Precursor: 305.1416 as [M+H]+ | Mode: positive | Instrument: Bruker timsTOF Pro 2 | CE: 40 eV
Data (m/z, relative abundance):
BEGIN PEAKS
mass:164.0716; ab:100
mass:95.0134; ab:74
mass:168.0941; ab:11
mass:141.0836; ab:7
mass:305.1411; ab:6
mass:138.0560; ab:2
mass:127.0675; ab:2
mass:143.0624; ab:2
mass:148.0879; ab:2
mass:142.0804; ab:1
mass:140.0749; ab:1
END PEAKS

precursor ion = C15H18FN4O2+
fragments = 168.0941 C8H11FN3+; 164.0716 C9H10NO2+; 95.0134 C5H3O2+
formula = C15H17FN4O2
name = 5-fluoro-4-[4-(furan-2-carbonyl)piperazin-1-yl]-2,6-dimethylpyrimidine
smiles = Cc1nc(C)c(F)c(N2CCN(C(=O)c3ccco3)CC2)n1
